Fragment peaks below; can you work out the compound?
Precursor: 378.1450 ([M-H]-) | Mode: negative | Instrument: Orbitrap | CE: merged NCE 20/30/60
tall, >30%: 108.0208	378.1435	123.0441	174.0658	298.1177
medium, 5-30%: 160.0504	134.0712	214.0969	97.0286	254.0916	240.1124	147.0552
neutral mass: 379.1532
precursor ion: C21H20N3O4-
fragments: 298.1177 C16H16N3O3-; 174.0658 C9H8N3O-; 123.0441 C7H7O2-
formula: C21H21N3O4
rdbe: 13
groups: amide, methoxy, nitrile, benzene ring, furan
smiles: Cc1c(C#N)c(NC(=O)COc2ccccc2OC)n(Cc2ccco2)c1C
name: N-[3-cyano-1-(2-furylmethyl)-4,5-dimethyl-1H-pyrrol-2-yl]-2-(2-methoxyphenoxy)acetamide
